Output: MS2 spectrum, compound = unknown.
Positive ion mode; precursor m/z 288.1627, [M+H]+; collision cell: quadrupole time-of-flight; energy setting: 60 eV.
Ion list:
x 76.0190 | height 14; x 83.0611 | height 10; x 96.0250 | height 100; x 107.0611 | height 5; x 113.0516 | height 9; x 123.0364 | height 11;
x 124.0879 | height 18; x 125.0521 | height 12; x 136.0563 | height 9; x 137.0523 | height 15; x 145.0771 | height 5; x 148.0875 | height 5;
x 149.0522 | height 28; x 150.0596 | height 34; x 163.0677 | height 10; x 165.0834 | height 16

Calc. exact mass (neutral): 287.1546. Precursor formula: C15H19FN5+. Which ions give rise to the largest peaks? 150.0596 C8H7FN2+; 149.0522 C8H6FN2+; 96.0250 C5H3FN+. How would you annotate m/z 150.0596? C8H7FN2+. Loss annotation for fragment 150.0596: C7H12N3. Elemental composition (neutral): C15H18FN5. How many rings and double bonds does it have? 9. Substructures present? aniline nitrogen; pyridine; pyrrolidine; pyrimidine; aryl fluoride. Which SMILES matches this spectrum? Cc1cc(NC2CCN(c3ncccc3F)C2)nc(C)n1.
